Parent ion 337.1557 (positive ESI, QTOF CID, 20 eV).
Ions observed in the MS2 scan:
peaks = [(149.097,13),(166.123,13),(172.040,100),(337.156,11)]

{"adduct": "[M+H]+", "neutral_mass": "336.1474", "formula": "C20H20N2O3", "fragments": "172.040 C10H6NO2+; 166.123 C10H16NO+; 149.097 C10H13O+", "smiles": "c1ccc2c(C(=O)NCCc3ccc(C)c(OC)c3)c[nH]c(=O)c2c1"}
